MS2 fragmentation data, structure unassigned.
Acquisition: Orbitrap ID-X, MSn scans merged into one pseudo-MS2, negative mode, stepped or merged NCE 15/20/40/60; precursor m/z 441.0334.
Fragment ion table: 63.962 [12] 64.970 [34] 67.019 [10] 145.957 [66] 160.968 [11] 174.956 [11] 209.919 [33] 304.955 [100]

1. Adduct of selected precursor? [M+Cl]-
2. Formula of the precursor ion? C17H19BrClN4O3-
3. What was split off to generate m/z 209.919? C10H18ClN3O
4. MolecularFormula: C17H19BrN4O3
5. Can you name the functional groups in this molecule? amide; methoxy; benzene ring; pyrrolidine; pyrazole; aryl bromide
6. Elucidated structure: COc1ccc(Br)c(C(=O)N2CCC(n3cc(NC(C)=O)cn3)C2)c1
